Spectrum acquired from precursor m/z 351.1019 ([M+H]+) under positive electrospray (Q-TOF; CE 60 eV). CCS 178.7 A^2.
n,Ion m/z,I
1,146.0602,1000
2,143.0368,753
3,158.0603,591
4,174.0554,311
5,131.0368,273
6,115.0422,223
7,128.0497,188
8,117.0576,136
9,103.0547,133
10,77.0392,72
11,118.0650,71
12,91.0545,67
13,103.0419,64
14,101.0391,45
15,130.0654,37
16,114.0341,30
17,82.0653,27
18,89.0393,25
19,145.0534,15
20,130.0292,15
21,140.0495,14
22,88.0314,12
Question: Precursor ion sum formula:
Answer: C16H19N2O5S+
Question: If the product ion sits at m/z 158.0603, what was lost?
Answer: C6H11NO4S
Question: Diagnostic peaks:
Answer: 77.0392 = phenyl
Question: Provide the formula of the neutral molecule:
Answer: C16H18N2O5S
Question: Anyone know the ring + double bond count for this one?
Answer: 9
Question: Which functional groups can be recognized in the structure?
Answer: carboxylic acid; methoxy; sulfonamide; benzene ring; pyridine; piperidine
Question: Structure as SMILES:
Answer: C1CC(C(=O)O)CCN1S(=O)(=O)c1ccc(OC)c2cccnc12
